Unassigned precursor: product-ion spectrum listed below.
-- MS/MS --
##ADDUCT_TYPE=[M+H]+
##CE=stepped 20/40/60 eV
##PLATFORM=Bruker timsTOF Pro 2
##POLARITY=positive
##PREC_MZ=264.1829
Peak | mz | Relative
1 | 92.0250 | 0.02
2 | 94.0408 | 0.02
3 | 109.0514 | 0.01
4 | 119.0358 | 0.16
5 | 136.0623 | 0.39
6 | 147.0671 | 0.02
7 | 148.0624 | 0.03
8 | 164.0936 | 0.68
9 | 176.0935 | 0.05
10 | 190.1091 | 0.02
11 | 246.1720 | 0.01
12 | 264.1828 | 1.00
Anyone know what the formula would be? C13H21N5O. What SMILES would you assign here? CCn1cnc2c(NC(CO)C(C)(C)C)ncnc21. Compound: (2S)-2-[(9-ethyl-9H-purin-6-yl)amino]-3,3-dimethylbutan-1-ol.
